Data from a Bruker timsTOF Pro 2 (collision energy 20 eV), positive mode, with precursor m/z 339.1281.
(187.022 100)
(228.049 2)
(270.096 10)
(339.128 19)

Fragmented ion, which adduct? [M+H]+. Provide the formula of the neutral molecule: C18H18N4OS. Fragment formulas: 270.096 C16H16NOS+, 187.022 C11H7OS+. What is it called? 1-(3-phenylthiophene-2-carbonyl)-4-(1H-1,2,4-triazol-1-yl)piperidine. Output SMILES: c1(C(=O)N2CCC(n3cncn3)CC2)sccc1-c1ccccc1.
